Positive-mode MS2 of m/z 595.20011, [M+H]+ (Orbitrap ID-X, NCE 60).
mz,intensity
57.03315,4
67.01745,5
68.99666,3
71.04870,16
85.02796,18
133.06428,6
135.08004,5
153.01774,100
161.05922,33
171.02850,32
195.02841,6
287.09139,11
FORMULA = C28H34O14
GROUPS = ketone; phenol; alcohol; methoxy; glycoside; benzene ring
SMILES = COc1ccc(C2CC(=O)c3c(O)cc(OC4OC(CO)C(O)C(O)C4OC4OC(C)C(O)C(O)C4O)cc3O2)cc1
NAME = Poncirin
